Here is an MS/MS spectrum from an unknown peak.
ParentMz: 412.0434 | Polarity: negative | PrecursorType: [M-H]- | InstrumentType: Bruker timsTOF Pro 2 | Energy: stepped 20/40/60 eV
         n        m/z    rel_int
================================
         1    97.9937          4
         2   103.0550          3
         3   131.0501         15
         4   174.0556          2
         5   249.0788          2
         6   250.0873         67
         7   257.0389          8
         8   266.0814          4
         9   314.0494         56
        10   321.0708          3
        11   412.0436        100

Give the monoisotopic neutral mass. 413.0504. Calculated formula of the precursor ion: C19H14N3O4S2-. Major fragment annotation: 314.0494 C16H12NO4S-, 250.0873 C16H12NO2-, 131.0501 C9H7O-. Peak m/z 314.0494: C16H12NO4S-. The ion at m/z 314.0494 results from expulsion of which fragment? C3H2N2S. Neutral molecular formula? C19H15N3O4S2. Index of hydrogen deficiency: 14. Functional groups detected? amide, aniline nitrogen, sulfonamide, benzene ring, furan, thiazole. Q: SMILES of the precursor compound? Cc1c(C(=O)Nc2ccc(S(=O)(=O)Nc3nccs3)cc2)oc2ccccc12. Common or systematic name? 3-methyl-N-{4-[(1,3-thiazol-2-yl)sulfamoyl]phenyl}-1-benzofuran-2-carboxamide.
